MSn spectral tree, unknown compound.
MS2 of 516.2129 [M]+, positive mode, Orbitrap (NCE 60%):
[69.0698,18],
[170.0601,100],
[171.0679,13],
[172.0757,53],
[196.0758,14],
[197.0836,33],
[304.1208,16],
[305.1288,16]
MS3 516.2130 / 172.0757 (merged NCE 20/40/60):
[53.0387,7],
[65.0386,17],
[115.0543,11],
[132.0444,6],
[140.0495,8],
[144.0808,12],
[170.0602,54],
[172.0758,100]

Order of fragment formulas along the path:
C29H30N3O6+, minus C18H20N2O5 gives C11H10NO+
Q: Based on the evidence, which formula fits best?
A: C29H30N3O6+
Q: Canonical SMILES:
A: CCN1C(=CC=Cc2oc3ccccc3[n+]2CCCCCC(=O)ON2C(=O)CCC2=O)Oc2ccccc21
Q: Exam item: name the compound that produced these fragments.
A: CY2-SE
